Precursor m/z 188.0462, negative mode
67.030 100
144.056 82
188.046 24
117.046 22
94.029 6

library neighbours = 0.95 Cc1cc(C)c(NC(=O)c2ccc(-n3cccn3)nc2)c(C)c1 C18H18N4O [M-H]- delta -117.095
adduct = [M-H]-
neutral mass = 189.0538
formula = C9H7N3O2
fragments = 144.056 C8H6N3-, 94.029 C5H4NO-, 67.030 C3H3N2-
groups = carboxylic acid, pyridine, pyrazole
smiles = O=C(O)c1ccc(-n2cccn2)nc1
instrument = Orbitrap ID-X
collision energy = stepped or merged NCE 15/20/60
